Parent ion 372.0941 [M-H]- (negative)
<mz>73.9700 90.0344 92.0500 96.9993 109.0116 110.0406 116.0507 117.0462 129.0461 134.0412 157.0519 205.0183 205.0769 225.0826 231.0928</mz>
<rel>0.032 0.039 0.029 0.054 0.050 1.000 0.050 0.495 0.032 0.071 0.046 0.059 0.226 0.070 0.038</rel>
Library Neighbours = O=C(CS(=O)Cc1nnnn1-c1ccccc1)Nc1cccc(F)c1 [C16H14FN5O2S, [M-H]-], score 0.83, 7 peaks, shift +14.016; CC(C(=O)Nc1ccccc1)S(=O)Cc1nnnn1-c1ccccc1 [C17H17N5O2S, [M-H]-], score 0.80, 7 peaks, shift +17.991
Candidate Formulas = C11H21ClF5N3OS (-0.1 ppm), C17H16FN5O2S (+1.3 ppm), C24H17ClFN (-5.3 ppm); 117 CHNOPSFCl formulas within 10 ppm
Formula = C17H16FN5O2S
Smiles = CC(C(=O)Nc1ccccc1F)S(=O)Cc1nnnn1-c1ccccc1
Instrument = Bruker timsTOF Pro 2
Collision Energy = 40 eV
Ccs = 177.4
